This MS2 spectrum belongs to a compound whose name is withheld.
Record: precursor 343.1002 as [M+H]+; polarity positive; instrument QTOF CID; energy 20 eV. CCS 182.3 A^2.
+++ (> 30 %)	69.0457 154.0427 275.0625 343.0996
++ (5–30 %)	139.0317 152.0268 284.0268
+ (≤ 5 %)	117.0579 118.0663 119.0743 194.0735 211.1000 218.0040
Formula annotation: C14H19ClN4O2S
Compound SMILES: CCCNS(=O)(=O)NCC(c1ccc(Cl)cc1)n1ccnc1
